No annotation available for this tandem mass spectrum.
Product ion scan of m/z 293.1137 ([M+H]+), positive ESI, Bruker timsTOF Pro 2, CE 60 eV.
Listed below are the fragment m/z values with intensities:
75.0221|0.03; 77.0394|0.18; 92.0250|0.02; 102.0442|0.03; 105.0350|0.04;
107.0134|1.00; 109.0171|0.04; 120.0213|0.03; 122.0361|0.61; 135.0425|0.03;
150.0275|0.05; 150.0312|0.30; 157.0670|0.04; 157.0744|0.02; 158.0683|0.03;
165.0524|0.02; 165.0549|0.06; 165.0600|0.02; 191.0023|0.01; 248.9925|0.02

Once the [M+H]+ adduct is accounted for, M = 293.1137 - 1.0073 = 292.1064 Da.
Mass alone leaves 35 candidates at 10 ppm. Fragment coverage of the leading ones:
C14H16N2O5 +1.7 ppm, 97%
C12H18F2N2O2S +2.5 ppm, 97%
C15H12N6O -2.9 ppm, 92%
C12H13FN6O2 -6.8 ppm, 97%
C13H17N4O2P -8.5 ppm, 96%
Result: C14H16N2O5 (+1.7 ppm, RDBE 8). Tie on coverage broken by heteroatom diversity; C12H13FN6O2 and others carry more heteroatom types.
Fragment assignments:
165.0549 C9H9O3+, loss of C5H8N2O2
150.0312 C8H6O3+, loss of C6H11N2O2
122.0361 C7H6O2+, loss of C7H11N2O3
109.0171 C5H3NO2+, loss of C9H14NO3
105.0350 C7H5O+, loss of C7H12N2O4; benzoyl
102.0442 C3H6N2O2+, loss of C11H11O3
77.0394 C6H5+, loss of C8H12N2O5; phenyl
Q: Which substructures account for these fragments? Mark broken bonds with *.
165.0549 *C(=O)c1c(OC)cccc1OC
In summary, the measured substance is c1cc(OC)c(C(=O)NC2CCC(=O)NC2=O)c(OC)c1, of composition C14H16N2O5.
